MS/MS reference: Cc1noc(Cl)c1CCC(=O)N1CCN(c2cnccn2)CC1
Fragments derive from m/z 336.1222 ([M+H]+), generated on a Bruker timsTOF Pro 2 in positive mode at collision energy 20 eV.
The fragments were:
+++ (> 30 %): [336.123 / 165.115 / 272.151]
++ (5–30 %): [300.146 / 258.135]
+ (≤ 5 %): [122.072 / 148.088 / 138.056 / 231.126]
